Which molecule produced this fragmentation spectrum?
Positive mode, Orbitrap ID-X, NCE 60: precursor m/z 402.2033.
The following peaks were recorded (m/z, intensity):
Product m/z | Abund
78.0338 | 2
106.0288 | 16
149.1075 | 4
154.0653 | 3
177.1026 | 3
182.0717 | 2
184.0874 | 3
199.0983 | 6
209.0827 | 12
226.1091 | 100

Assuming [M+H]+, what neutral mass results? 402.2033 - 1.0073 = 401.1960 Da.
40 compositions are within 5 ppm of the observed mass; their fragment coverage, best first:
C22H23N7O -1.0 ppm, 100%
C21H27N3O5 +2.4 ppm, 100%
C19H24FN7O2 -3.8 ppm, 100%
C18H28FN3O6 -0.5 ppm, 94%
C19H32FN3OS2 -2.6 ppm, 94%
Candidates C22H23N7O and C21H27N3O5 share identical fragment coverage; final call C22H23N7O (-1.0 ppm, RDBE 15).
Going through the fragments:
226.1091 C12H12N5+, loss of C10H12N2O
209.0827 C12H9N4+, loss of C10H15N3O
177.1026 C10H13N2O+, loss of C12H11N5
149.1075 C9H13N2+, loss of C13H11N5O
106.0288 C6H4NO+, loss of C16H20N6
Correct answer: Cc1ccc(-c2nn(C(C)(C)CNC(=O)c3ccncc3)c3ncnc(N)c23)cc1 with formula C22H23N7O
